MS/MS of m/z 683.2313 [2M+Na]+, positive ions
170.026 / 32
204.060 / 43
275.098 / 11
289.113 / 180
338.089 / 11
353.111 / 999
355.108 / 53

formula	C15H20F2N2O2S
instrument	Bruker timsTOF Pro 2
collision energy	20/40/60 eV combined
ccs	245.7
